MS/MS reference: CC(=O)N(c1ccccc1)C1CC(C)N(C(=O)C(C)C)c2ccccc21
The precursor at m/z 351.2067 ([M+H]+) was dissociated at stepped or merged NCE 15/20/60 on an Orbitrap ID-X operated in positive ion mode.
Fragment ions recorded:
41.038 <3> C3H5+ / 43.054 <3> C3H7+ / 118.065 <4> C8H8N+ / 129.069 <3> C10H9+ / 131.073 <8> C9H9N+ / 144.080 <3> C10H10N+ / 146.096 <55> C10H12N+ / 147.080 <2> C10H11O+ / 156.080 <6> C11H10N+ / 198.128 <4> C14H16N+ / 216.138 <100> C14H18NO+
